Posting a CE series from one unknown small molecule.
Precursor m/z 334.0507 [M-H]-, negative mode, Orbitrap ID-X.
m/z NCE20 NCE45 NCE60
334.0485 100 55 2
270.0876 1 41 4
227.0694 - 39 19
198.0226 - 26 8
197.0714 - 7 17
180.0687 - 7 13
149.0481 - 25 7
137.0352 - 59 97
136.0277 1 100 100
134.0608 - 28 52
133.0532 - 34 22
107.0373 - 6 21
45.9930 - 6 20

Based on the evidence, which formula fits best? C14H13N3O5S
To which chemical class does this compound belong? Benzene and substituted derivatives / Sulfanilides
What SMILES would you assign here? CC(=O)Nc1ccc(S(=O)(=O)Nc2ccc([N+](=O)[O-])cc2)cc1
Which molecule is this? sulfanitran
